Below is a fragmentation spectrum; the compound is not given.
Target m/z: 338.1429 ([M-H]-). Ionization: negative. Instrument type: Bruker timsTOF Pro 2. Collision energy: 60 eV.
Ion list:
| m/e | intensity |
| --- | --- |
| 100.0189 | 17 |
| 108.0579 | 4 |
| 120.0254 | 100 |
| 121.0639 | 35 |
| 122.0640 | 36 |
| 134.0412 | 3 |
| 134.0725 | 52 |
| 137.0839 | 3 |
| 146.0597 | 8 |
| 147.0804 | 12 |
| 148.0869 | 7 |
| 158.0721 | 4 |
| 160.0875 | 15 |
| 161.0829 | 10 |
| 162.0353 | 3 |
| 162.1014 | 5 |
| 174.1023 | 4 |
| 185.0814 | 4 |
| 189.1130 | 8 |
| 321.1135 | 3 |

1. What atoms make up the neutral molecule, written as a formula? C18H18FN5O
2. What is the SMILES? N#Cc1c(F)cccc1C(=O)N1CCCC(c2n[nH]c(C3CC3)n2)C1
